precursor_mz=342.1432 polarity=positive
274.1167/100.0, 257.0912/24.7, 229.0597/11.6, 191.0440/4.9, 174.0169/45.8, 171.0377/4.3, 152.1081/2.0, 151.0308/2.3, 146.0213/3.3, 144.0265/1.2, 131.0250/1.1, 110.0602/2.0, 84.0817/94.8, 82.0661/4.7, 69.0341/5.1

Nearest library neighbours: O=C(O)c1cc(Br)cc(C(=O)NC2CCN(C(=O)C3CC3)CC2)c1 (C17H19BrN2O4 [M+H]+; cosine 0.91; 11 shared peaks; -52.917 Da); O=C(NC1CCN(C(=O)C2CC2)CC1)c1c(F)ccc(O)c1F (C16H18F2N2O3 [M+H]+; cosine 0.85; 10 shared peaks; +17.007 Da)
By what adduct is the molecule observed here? [M+H]+
Monoisotopic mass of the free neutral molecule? 341.1351
Provide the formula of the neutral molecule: C16H18F3N3O2
Structure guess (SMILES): O=C(NC1CCN(C(=O)C2CC2)CC1)c1cccnc1C(F)(F)F
Any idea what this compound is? N-(1-cyclopropanecarbonylpiperidin-4-yl)-2-(trifluoromethyl)pyridine-3-carboxamide
MS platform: Bruker timsTOF Pro 2
Energy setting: 40 eV
Collision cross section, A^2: 173.4
